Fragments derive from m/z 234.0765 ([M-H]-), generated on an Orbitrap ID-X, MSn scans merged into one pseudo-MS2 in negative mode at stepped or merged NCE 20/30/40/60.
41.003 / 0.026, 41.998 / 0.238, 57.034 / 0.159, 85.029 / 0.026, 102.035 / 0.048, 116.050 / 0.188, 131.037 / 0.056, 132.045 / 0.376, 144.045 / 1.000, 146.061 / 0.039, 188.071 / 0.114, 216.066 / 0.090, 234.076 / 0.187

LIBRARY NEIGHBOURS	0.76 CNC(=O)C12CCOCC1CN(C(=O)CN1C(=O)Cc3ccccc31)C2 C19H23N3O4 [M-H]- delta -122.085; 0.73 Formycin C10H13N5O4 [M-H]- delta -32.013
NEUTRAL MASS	235.0845
FORMULA	C12H13NO4
NEUTRAL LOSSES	H2O (water) to 216.066; CH2O2 (formic acid (or H2O + CO)) to 188.071
DIAGNOSTIC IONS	41.998 = cyanate
SMILES	OC(C)(CN1Cc2ccccc2C1=O)C(=O)O
